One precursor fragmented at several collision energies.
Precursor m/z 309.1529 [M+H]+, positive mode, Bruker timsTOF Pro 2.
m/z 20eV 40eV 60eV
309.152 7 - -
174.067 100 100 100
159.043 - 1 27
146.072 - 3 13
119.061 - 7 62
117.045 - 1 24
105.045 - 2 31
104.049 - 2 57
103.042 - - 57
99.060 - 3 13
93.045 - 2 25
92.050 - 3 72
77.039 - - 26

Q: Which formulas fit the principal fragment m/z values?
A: 174.067 C9H8N3O+; 159.043 C8H5N3O+; 117.045 C7H5N2+; 99.060 C6H8F+; 93.045 C5H5N2+; 92.050 C6H6N+; 77.039 C6H5+
Q: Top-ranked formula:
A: C15H18F2N4O
Q: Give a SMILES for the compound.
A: Cn1ncc(C(=O)NC2CCC(F)(F)CC2)c1-n1cccc1
